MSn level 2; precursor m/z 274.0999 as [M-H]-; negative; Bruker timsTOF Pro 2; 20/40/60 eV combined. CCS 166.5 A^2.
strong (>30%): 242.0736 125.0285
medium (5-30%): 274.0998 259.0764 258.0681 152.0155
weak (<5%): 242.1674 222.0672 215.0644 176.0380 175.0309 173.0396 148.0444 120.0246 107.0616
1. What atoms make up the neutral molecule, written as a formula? C14H14FN3O2
2. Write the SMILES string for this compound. COc1cc(F)ccc1NC(=O)c1cc(C2CC2)[nH]n1
